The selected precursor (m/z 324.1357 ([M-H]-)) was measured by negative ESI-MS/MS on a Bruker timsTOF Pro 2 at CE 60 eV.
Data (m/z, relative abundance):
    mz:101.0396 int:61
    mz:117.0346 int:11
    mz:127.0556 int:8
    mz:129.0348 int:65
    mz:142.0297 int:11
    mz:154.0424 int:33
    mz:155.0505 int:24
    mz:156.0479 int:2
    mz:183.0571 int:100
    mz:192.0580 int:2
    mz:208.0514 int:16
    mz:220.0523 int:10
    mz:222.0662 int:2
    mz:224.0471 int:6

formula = C18H19N3O3
smiles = O=C(NCC1(CCO)CC1)c1c[nH]nc1-c1cc2ccccc2o1
